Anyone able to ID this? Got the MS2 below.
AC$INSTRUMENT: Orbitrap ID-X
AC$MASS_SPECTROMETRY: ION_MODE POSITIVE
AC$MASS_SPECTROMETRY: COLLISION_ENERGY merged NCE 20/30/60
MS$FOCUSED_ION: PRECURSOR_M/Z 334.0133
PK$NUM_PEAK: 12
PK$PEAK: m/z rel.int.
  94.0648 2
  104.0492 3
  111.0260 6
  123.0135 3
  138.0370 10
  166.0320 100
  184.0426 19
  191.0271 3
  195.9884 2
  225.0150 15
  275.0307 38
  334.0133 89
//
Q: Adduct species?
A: [M+H]+
Q: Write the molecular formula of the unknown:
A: C14H11N3OS3
Q: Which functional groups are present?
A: thioether; thiophene; pyrimidine
Q: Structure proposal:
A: Cc1sc2nc3n(c(=O)c2c1C)N=C(c1cccs1)CS3
